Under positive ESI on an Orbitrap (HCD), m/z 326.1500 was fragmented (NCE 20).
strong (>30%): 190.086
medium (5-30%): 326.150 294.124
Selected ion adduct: [M+H]+. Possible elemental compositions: C18H19N3O3 (+0.3 ppm), C13H22F3N3OS (-2.6 ppm), C13H28ClN3S2 (+4.3 ppm); 20 CHNOPSFCl formulas within 5 ppm. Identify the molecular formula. C18H19N3O3. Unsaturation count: 11. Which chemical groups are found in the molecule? amide, methoxy, carbamate, benzene ring, pyridine. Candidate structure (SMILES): COC(=O)N1CCc2ccccc2C1C(=O)NCc1ccncc1.
